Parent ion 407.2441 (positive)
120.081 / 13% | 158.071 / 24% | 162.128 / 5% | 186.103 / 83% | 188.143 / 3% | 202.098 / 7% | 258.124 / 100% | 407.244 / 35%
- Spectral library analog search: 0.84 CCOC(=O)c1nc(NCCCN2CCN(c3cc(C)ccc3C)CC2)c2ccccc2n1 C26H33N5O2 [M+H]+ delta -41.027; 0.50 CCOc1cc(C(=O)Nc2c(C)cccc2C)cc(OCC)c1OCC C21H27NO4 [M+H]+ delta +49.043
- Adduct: [M+H]+
- Formulas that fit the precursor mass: C24H30N4O2 (-0.1 ppm), C23H34O6 (+3.2 ppm), C17H27FN10O (+3.7 ppm); 29 CHNOPSFCl formulas within 5 ppm
- Which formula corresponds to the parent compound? C24H30N4O2
- Which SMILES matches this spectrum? CCCCN(CCCNc1nc(C(=O)OCC)nc2ccccc12)c1ccccc1
- What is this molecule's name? ethyl 4-({3-[butyl(phenyl)amino]propyl}amino)quinazoline-2-carboxylate
- MS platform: Orbitrap ID-X
- CE: merged NCE 20/30/60
